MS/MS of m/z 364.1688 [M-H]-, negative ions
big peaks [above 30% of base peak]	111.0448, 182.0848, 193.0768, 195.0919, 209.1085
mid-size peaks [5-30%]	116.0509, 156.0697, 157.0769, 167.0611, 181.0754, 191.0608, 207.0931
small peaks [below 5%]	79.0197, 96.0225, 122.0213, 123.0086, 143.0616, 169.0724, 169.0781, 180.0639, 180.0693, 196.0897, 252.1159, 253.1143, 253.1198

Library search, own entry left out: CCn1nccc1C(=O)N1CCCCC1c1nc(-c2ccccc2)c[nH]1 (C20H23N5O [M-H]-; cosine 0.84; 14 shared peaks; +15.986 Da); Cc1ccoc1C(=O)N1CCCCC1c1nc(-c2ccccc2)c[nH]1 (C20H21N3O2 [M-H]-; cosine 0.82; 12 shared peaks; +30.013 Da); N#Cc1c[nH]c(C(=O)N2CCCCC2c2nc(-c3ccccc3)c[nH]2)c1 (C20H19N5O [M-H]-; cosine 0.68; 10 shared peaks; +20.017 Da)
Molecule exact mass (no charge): 365.1739
Formula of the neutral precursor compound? C21H23N3O3
Label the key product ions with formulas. 209.1085 C14H13N2-; 182.0848 C12H10N2-; 111.0448 C6H7O2-
Structure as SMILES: COCc1ccc(C(=O)N2CCCCC2c2nc(-c3ccccc3)c[nH]2)o1
Instrument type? Bruker timsTOF Pro 2
Energy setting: 60 eV
Collision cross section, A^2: 196.0
